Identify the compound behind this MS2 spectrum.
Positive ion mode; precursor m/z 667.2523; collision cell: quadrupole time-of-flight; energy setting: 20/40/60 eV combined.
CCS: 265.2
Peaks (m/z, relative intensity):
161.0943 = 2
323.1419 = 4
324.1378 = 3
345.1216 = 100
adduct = [2M+Na]+
neutral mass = 322.1317
precursor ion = C38H36N4NaO6+
fragments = 345.1216 C19H18N2NaO3+
formula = C19H18N2O3
rdbe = 12
groups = amide; methoxy; benzene ring; pyridine; furan
smiles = COc1cccc(C2CC(NC(=O)c3nccc4occc34)C2)c1
name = N-[(1r,3r)-3-(3-methoxyphenyl)cyclobutyl]furo[3,2-c]pyridine-4-carboxamide
